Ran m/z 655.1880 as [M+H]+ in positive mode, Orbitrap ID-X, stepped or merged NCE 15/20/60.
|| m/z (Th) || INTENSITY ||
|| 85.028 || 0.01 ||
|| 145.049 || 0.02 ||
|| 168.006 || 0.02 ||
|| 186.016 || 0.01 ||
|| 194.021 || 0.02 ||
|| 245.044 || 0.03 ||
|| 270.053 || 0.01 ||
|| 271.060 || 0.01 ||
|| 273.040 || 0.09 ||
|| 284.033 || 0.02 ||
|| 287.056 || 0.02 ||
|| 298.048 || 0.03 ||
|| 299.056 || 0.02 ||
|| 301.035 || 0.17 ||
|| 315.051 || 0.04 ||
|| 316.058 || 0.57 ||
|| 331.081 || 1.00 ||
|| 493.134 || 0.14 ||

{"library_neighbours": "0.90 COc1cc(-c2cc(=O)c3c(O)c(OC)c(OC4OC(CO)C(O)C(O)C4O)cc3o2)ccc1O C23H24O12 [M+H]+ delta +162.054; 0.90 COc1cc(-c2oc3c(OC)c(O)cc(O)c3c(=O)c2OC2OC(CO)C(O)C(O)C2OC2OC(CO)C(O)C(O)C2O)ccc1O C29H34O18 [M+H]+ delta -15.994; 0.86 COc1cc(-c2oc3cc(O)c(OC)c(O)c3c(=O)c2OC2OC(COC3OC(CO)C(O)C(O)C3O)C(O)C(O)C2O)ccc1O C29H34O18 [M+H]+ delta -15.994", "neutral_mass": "654.1796", "formula": "C29H34O17", "fragments": "493.134 C23H25O12+, 331.081 C17H15O7+, 316.058 C16H12O7+, 315.051 C16H11O7+, 298.048 C16H10O6+", "class": "Phenylpropanoids and polyketides > Isoflavonoids > Isoflavonoid O-glycosides", "smiles": "COc1cc2occ(-c3ccc(OC4OC(COC5OC(CO)C(O)C(O)C5O)C(O)C(O)C4O)c(O)c3)c(=O)c2c(OC)c1O"}
